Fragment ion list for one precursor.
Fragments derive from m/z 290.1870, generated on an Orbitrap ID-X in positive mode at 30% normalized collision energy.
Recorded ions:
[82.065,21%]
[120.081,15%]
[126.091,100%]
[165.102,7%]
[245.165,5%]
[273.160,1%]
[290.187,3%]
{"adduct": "[M+H]+", "formula": "C16H23N3O2", "smiles": "NC(=O)C(Cc1ccccc1)NC(=O)CCC1CCNC1", "name": "3-phenyl-2-[3-(pyrrolidin-3-yl)propanamido]propanamide"}
